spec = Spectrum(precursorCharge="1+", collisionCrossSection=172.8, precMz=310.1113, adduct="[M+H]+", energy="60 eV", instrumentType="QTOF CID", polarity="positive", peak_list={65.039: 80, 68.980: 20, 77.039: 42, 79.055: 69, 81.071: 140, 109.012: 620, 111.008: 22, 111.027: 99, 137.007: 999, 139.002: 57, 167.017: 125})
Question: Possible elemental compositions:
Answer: C14H17FN3O2P (-0.7 ppm), C15H19NO4S (+1.8 ppm), C8H14ClF2N9 (+3.7 ppm), C10H19F4NO3S (+6.0 ppm), C9H19ClF3N3O3 (-8.7 ppm); 42 CHNOPSFCl formulas within 10 ppm
Question: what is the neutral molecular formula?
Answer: C15H19NO4S
Question: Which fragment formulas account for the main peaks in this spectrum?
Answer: 137.007 C7H5OS+, 109.012 C6H5S+, 81.071 C6H9+
Question: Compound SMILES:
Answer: O=C(NC1CCC(C(=O)O)CC1)c1cc2c(s1)CCOC2
